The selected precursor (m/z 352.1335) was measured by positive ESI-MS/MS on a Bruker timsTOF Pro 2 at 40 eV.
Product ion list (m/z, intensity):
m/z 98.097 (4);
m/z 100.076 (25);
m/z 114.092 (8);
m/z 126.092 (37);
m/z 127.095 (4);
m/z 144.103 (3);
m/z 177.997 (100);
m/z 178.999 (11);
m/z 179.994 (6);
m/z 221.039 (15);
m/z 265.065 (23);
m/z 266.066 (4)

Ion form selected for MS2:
[M+H]+
neutral_monoisotopic_mass:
351.1253
PRECURSOR_FORMULA:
C16H22N3O4S+
Key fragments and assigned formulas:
265.065 C12H13N2O3S+, 221.039 C10H9N2O2S+, 177.997 C8H4NO2S+, 126.092 C7H12NO+, 100.076 C5H10NO+
What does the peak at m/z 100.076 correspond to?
C5H10NO+
Name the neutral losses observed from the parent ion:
C4H9NO (morpholine) to 265.065
Key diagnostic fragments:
100.076 = methylene-morpholinium
Which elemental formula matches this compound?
C16H21N3O4S
What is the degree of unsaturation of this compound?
8
Functional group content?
amide; alcohol; tertiary amine; morpholine; furan; thiazole
Compound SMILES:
CN(CC(O)CN1CCOCC1)C(=O)c1csc(-c2ccoc2)n1
